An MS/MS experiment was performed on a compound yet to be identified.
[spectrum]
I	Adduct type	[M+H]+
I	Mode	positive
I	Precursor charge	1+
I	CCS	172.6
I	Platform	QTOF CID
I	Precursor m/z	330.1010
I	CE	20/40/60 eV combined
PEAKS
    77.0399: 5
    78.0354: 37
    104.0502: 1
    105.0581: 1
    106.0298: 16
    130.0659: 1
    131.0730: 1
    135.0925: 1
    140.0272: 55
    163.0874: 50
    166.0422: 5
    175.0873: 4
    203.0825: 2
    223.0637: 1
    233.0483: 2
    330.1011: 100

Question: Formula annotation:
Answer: C17H16ClN3O2
Question: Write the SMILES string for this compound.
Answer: CN(C(=O)c1ccccn1)C1CCN(c2ccccc2Cl)C1=O
Question: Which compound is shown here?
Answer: N-[1-(2-chlorophenyl)-2-oxopyrrolidin-3-yl]-N-methylpyridine-2-carboxamide
